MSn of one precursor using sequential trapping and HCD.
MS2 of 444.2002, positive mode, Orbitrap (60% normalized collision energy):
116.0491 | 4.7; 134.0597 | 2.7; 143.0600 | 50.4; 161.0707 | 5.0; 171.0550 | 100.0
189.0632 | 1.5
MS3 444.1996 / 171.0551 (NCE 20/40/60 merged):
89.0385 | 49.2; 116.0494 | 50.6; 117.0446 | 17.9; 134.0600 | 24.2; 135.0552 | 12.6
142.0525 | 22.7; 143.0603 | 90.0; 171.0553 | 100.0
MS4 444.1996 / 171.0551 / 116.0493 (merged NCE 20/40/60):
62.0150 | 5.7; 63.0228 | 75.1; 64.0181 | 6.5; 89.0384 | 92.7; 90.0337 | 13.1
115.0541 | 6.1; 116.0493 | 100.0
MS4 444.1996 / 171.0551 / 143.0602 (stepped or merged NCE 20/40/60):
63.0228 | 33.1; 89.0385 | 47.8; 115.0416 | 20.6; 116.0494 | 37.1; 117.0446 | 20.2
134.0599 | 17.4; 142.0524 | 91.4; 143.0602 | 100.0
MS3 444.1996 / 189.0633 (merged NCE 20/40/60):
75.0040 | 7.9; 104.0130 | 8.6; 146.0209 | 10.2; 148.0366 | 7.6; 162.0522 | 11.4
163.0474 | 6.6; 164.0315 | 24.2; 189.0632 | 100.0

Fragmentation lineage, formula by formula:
C23H25F3N5O+, minus C13H18F3N3 gives C10H7N2O+, minus C2HNO gives C8H6N+
C23H25F3N5O+, minus C13H18F3N3 gives C10H7N2O+, minus CO gives C9H7N2+
C23H25F3N5O+, minus C15H17N3O gives C8H8F3N2+
{"adduct": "[M+H]+", "formula": "C23H24F3N5O", "smiles": "CN(CC1CCN(C(=O)c2cccc(-n3cccn3)c2)CC1)c1cc(C(F)(F)F)ccn1"}
